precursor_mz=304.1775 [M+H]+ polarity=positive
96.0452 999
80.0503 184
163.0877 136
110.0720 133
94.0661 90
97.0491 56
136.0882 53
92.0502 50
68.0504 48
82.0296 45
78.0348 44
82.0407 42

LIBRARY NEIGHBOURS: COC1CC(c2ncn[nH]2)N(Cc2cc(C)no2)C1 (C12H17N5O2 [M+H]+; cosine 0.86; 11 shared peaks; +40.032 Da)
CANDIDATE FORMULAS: C7H23ClFN9O (+1.4 ppm), C15H21N5O2 (+2.3 ppm), C10H22ClN9 (+5.1 ppm); 14 CHNOPSFCl formulas within 10 ppm
FORMULA: C15H21N5O2
SMILES: COC1CC(c2nc(C3CC3)n[nH]2)N(Cc2cc(C)no2)C1
NAME: 3-cyclopropyl-5-[(2S,4R)-4-methoxy-1-[(3-methyl-1,2-oxazol-5-yl)methyl]pyrrolidin-2-yl]-1H-1,2,4-triazole
INSTRUMENT: Bruker timsTOF Pro 2
COLLISION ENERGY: 60 eV
CCS: 173.0
